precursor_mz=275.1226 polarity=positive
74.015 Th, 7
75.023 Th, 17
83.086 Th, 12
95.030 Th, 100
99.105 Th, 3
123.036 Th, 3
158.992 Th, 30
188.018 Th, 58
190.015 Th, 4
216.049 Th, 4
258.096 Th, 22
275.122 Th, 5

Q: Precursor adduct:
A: [M+H]+
Q: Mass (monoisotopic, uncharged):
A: 274.1151
Q: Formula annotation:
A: C12H19FN2O2S
Q: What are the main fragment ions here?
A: 258.096 C12H17FNO2S+; 216.049 C9H11FNO2S+; 188.018 C7H7FNO2S+; 158.992 C6H4FO2S+; 95.030 C6H4F+; 83.086 C6H11+; 75.023 C6H3+; 74.015 C6H2+
Q: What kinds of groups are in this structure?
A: primary amine; sulfonamide; benzene ring; aryl fluoride
Q: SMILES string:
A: CCC(N)(CC)CNS(=O)(=O)c1cccc(F)c1
Q: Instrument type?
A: Bruker timsTOF Pro 2
Q: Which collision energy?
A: 20/40/60 eV combined
Q: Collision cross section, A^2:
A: 163.1
